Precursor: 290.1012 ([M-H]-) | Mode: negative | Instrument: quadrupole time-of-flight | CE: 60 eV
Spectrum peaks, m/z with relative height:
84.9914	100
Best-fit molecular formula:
C13H16F3NO3
Can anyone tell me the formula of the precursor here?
C13H15F3NO3-
For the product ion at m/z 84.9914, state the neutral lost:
C12H15NO2
Suggested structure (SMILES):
CC(O)C(=O)NC(C)(C)c1ccc(OC(F)(F)F)cc1
